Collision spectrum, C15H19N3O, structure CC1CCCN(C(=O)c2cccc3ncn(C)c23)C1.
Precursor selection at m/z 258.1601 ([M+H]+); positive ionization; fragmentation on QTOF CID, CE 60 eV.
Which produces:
tall (30-100%): 131.061 | medium (5-30%): 90.034, 92.050, 104.050, 118.053, 133.075
